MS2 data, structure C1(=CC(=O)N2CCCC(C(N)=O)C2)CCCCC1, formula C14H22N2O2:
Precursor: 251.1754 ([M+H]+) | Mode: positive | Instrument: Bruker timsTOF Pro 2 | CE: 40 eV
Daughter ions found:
mz=123.081 int=100 C8H11O+ / mz=95.086 int=47 C7H11+ / mz=112.077 int=33 C6H10NO+ / mz=129.103 int=29 C6H13N2O+ / mz=84.081 int=23 C5H10N+ / mz=79.055 int=10 C6H7+ / mz=81.034 int=9 C5H5O+ / mz=100.077 int=8 C5H10NO+ / mz=93.071 int=7 C7H9+ / mz=81.071 int=5 C6H9+ / mz=77.039 int=4 C6H5+ / mz=105.071 int=4 C8H9+
